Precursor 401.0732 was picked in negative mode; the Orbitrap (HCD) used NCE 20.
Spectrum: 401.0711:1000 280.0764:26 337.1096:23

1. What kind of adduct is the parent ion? [M-H]-
2. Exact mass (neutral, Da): 402.0805
3. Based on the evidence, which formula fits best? C20H19ClN2O3S
4. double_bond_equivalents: 12
5. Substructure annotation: ketone, sulfonamide, benzene ring, aryl chloride
6. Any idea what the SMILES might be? CCC(=O)c1cc(-c2ccc(Cl)cc2)n(-c2ccc(S(N)(=O)=O)cc2)c1C
